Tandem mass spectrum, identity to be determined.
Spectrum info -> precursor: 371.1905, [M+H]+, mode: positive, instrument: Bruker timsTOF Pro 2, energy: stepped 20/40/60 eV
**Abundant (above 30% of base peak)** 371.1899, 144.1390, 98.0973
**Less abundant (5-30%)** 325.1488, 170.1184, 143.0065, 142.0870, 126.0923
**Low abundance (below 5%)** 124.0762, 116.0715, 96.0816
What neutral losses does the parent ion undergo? C2H6O (ethanol) to 325.1488
Anyone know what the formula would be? C19H28ClFN2O2
Candidate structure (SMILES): CC(C)(CNC(=O)N1CCCC(COCC)C1)c1cccc(Cl)c1F
